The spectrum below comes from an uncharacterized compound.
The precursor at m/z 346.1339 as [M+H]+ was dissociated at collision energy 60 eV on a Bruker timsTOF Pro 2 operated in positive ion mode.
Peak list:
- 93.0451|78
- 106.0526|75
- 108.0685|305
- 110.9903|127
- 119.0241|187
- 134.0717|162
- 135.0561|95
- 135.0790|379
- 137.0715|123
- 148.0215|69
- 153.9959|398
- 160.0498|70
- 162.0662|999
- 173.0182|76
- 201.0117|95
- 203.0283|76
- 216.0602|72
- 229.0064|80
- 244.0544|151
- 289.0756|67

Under [M+H]+, neutral M equals 346.1339 - 1.0073 = 345.1266 Da.
Taking C16H19N5O2S from the 67 candidates at 10 ppm (+2.0 ppm error, RDBE 10).
Fragments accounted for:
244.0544 C12H10N3OS+, loss of C4H10N2O
162.0662 C8H8N3O+, loss of C8H12N2OS
153.9959 C6H4NO2S+, loss of C10H16N4
134.0717 C7H8N3+, loss of C9H12N2O2S
119.0241 C6H3N2O+, loss of C10H17N3OS
110.9903 C5H3OS+, loss of C11H17N5O
108.0685 C6H8N2+, loss of C10H12N3O2S
Identified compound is N2-[6-(4-methylpiperazin-1-yl)pyridin-3-yl]thiophene-2,4-dicarboxamide; C16H19N5O2S; CN1CCN(c2ccc(NC(=O)c3cc(C(N)=O)cs3)cn2)CC1
Isomers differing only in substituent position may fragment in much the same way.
